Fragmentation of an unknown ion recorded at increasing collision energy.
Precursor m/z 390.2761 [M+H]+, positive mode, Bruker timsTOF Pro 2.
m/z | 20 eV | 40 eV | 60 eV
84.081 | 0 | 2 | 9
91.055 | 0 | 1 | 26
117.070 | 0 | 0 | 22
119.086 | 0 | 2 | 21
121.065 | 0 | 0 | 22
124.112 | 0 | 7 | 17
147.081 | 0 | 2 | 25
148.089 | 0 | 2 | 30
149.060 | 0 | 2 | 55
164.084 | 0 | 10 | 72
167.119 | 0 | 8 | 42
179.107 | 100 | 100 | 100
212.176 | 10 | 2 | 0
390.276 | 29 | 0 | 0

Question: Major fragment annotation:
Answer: 212.176 C11H22N3O+; 179.107 C11H15O2+; 167.119 C9H15N2O+; 149.060 C9H9O2+; 148.089 C8H10N3+; 147.081 C10H11O+; 124.112 C8H14N+; 121.065 C8H9O+
Question: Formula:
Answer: C22H35N3O3
Question: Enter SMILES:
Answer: COc1ccc(C(C)NC(=O)N2CCC(N3CCCCC3)CC2)c(C)c1OC
